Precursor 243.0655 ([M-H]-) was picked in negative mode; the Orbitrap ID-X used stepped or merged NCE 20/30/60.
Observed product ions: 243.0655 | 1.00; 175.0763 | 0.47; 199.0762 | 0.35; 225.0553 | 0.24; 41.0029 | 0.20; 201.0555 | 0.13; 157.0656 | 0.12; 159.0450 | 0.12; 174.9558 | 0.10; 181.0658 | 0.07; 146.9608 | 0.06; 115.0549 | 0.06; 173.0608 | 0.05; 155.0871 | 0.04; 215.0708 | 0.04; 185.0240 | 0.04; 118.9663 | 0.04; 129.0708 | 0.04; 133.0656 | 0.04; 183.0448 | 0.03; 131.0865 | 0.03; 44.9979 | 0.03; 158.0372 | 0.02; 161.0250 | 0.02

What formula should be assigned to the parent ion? C14H11O4-. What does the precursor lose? H2O (water) to 225.0553; CO (carbon monoxide) to 215.0708. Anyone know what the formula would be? C14H12O4. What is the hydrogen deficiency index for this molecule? 9. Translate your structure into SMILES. Oc1cc(O)cc(C=Cc2ccc(O)cc2O)c1. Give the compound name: Oxyresveratrol. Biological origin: Veratrum grandiflorum, Morus alba, Milicia excelsa and 13 more.
